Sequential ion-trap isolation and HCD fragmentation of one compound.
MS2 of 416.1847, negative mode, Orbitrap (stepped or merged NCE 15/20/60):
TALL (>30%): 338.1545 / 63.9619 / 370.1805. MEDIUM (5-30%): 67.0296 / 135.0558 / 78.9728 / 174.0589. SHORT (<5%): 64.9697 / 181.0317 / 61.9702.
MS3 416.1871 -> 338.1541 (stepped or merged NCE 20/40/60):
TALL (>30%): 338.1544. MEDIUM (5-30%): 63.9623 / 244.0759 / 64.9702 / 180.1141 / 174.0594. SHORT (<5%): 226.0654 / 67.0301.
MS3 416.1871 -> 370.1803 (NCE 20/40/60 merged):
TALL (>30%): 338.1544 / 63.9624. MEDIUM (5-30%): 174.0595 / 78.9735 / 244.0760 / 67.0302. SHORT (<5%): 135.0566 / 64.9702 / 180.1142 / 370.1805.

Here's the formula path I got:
C18H30N3O6S- -(C2H6O3)-> C16H24N3O3S-
C18H30N3O6S- -(CH2O2)-> C17H28N3O4S-
Adduct: [M+HCOO]-
Formula: C17H29N3O4S
Smiles: COC1(CS(=O)(=O)NC2CC(Cn3cccn3)CC2O)CCCCC1
